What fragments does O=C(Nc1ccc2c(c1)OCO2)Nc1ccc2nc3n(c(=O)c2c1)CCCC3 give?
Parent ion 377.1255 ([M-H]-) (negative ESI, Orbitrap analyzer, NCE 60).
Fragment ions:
95.013 / 3%
173.059 / 8% "C9H7N3O-"
185.059 / 15% "C10H7N3O-"
186.067 / 9% "C10H8N3O-"
188.095 / 3% "C11H12N2O-"
199.075 / 7% "C11H9N3O-"
212.047 / 6% "C11H6N3O2-"
214.099 / 100% "C12H12N3O-"
